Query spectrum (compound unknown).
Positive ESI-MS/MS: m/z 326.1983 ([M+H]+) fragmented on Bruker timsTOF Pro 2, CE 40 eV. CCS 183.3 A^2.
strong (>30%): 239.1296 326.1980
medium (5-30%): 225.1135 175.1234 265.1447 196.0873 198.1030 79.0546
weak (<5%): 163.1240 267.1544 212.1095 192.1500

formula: C18H23N5O
smiles: OCCN1CCN(c2nc(-c3ccncc3)nc3c2CCC3)CC1
